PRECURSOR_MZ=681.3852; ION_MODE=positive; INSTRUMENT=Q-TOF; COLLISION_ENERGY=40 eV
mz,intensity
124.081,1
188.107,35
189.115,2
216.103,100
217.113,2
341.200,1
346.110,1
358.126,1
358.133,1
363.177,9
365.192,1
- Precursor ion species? [2M+H]+
- Neutral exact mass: 340.1899
- Deduce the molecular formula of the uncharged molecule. C19H24N4O2
- Write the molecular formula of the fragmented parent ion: C38H49N8O4+
- Candidate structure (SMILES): CC(C)n1cc(NC(=O)C(c2ccccc2)N2CCCCC2=O)cn1
